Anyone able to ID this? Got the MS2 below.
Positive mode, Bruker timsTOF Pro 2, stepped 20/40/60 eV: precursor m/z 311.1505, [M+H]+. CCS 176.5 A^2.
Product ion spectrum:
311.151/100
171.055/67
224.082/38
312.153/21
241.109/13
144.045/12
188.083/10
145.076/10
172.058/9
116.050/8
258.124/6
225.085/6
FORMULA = C17H18N4O2
SMILES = N#CCCn1ncc(C(=O)NC2CC(O)C2)c1-c1ccccc1
